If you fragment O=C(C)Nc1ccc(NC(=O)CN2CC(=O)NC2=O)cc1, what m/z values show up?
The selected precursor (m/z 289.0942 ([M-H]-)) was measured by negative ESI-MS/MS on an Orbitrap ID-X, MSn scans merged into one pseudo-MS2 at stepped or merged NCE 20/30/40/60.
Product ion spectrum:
<mz_values>41.9982 106.0538 133.0408 149.0721 175.0512 218.0932 246.0882 289.0938</mz_values>
<intensity_values>100 30 49 91 90 42 51 51</intensity_values>
